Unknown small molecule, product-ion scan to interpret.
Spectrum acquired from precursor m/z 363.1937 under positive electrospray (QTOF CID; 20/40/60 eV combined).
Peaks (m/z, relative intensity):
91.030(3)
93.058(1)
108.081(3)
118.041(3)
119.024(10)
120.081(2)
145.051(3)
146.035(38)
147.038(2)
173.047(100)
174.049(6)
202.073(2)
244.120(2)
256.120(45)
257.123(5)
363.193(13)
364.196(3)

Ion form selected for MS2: [M+H]+. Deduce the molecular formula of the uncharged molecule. C20H22N6O. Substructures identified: amide, aniline nitrogen, benzene ring, pyridine, piperidine. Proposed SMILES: Cc1cccc(NC2CCN(C(=O)c3ccc(-n4cncn4)nc3)CC2)c1. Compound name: N-(3-methylphenyl)-1-[6-(1H-1,2,4-triazol-1-yl)pyridine-3-carbonyl]piperidin-4-amine.
